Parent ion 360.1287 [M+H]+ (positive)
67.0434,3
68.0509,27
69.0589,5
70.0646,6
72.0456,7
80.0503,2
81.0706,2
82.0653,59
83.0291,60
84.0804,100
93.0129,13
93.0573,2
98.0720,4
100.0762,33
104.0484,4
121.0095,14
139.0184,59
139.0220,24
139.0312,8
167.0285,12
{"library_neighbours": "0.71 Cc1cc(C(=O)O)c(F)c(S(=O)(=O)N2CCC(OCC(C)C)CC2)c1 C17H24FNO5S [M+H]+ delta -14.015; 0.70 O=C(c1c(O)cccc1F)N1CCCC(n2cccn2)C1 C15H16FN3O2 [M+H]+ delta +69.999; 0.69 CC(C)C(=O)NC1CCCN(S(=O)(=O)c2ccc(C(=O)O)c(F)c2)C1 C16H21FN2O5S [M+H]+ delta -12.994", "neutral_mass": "359.1203", "formula": "C16H22FNO5S", "smiles": "CC(C)COC1CCN(S(=O)(=O)c2ccc(C(=O)O)c(F)c2)CC1", "instrument": "Bruker timsTOF Pro 2", "collision_energy": "60 eV", "ccs": "182.3"}
